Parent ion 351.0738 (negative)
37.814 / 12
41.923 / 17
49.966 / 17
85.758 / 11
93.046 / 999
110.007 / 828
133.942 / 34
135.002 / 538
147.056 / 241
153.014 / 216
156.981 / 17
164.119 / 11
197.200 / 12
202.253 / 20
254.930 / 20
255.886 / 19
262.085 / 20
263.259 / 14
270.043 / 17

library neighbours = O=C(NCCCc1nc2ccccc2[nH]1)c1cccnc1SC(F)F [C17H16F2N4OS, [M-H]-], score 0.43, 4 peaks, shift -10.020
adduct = [M-H]-
neutral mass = 352.0806
candidate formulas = C23H10F2N2 (-0.4 ppm), C15H14F2N4O2S (+1.5 ppm), C13H16N6O2S2 (+9.8 ppm); 127 CHNOPSFCl formulas within 10 ppm
formula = C15H14F2N4O2S
precursor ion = C15H13F2N4O2S-
name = 3-({2-[(difluoromethyl)sulfanyl]pyridin-3-yl}formamido)-N-(pyridin-4-yl)propanamide
smiles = O=C(CCNC(=O)c1cccnc1SC(F)F)Nc1ccncc1
instrument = Bruker timsTOF Pro 2
collision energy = 60 eV
ccs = 187.1
